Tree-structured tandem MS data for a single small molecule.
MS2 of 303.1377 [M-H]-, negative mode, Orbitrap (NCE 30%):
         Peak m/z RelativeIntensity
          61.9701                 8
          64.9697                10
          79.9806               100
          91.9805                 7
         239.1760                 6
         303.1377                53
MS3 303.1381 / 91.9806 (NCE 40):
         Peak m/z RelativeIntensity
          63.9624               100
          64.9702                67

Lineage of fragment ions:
C13H23N2O4S-, minus C12H21NO2 gives CH2NO2S-
{"formula": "C13H24N2O4S", "smiles": "COCC1(C(=O)N2CC(C)C(CS(N)(=O)=O)C2)CCC1", "name": "rac-[(3R,4R)-1-[1-(methoxymethyl)cyclobutanecarbonyl]-4-methylpyrrolidin-3-yl]methanesulfonamide"}
